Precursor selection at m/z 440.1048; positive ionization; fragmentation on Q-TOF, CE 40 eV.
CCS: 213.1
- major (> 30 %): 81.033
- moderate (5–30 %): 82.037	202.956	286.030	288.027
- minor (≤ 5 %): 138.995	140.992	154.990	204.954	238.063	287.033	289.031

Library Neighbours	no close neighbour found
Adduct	[M+H]+
Formula	C19H22ClN3O5S
Groups	amide; sulfonamide; benzene ring; piperidine; furan; aryl chloride
Smiles	O=C(CNC(=O)c1cc(S(=O)(=O)N2CCCCC2)ccc1Cl)NCc1ccco1
